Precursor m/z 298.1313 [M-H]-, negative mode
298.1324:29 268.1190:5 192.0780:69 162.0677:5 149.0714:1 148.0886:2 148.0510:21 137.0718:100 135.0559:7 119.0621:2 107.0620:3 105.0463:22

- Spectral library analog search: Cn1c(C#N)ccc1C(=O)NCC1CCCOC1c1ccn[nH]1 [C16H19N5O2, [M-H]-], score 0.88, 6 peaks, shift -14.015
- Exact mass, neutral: 299.1382
- Formula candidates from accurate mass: C15H17N5O2 (+1.2 ppm), C11H22FNO7 (+1.8 ppm), C9H19F2N5O4 (-6.5 ppm), C9H22ClN5O4 (+8.5 ppm), C8H22N5O5P (+9.1 ppm); 24 CHNOPSFCl formulas within 10 ppm
- Which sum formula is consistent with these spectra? C15H17N5O2
- Tentative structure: Cn1c(C#N)ccc1C(=O)NCC1CCOC1c1cn[nH]c1
- Instrument: Bruker timsTOF Pro 2
- Which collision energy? 20 eV
- Collision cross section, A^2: 172.6
